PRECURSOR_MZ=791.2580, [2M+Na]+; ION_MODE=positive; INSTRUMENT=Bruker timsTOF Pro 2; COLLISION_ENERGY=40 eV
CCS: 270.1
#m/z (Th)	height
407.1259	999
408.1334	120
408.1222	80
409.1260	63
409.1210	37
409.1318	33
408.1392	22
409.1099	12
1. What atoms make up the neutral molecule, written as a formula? C17H24N2O6S
